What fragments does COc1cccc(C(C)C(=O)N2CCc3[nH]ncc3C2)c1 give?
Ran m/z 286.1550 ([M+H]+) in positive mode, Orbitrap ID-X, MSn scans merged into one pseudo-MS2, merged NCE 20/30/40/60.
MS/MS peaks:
mass | int
124.0868 | 1.00
135.0804 | 0.65
95.0603 | 0.60
105.0698 | 0.43
286.1553 | 0.37
79.0542 | 0.28
91.0543 | 0.27
107.0603 | 0.25
80.0493 | 0.24
103.0542 | 0.24
77.0386 | 0.22
192.1019 | 0.21
95.0492 | 0.20
68.0494 | 0.17
42.0339 | 0.09
53.0385 | 0.08
